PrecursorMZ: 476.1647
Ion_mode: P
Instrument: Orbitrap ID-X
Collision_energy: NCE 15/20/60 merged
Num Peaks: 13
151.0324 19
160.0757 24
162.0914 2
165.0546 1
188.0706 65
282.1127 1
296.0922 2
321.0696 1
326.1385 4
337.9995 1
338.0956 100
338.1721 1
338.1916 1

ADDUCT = [M+H]+
NEUTRAL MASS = 475.1566
FORMULA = C26H25N3O4S
FRAGMENTS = 338.0956 C18H16N3O2S+, 188.0706 C11H10NO2+, 160.0757 C10H10NO+
NAME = N-(1,3-BENZOTHIAZOL-2-YL)-4-(2,4-DIMETHOXYPHENYL)-2-METHYL-5-OXO-1,4,5,6,7,8-HEXAHYDROQUINOLINE-3-CARBOXAMIDE
SMILES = COc1ccc(C2C(C(=O)Nc3nc4ccccc4s3)=C(C)NC3=C2C(=O)CCC3)c(OC)c1
